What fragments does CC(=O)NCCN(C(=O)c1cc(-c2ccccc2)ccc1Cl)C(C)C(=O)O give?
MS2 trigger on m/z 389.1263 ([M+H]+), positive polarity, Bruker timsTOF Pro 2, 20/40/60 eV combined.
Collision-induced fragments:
mz_array = [86.0608,111.0924,129.1033,152.0630,157.0980,187.0321,215.0269,258.0683,329.1049,330.0899,343.1221,371.1167];
intensity_array = [12.2,5.0,11.0,68.0,9.3,4.3,100.0,2.4,2.3,3.8,19.1,8.4];
CCS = 192.2
